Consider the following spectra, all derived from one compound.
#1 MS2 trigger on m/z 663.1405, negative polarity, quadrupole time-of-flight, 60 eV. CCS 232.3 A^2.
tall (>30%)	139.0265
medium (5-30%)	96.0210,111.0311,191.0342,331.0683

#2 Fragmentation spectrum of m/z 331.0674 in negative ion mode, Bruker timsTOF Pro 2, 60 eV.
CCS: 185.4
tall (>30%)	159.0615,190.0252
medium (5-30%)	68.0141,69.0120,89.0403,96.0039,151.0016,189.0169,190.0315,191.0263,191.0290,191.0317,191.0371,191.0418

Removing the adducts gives 332.0739 from 663.1405 as [2M-H]-, 332.0747 from 331.0674 as [M-H]-.
1. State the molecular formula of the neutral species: C15H13FN4O2S
2. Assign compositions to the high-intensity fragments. from the [2M-H]- precursor, 139.0265 C4H3N4O2-, 111.0311 C3H3N4O-
3. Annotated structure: O=C(NCc1n[nH]c(=O)[nH]1)c1cc(-c2ccc(F)cc2)c(C)s1
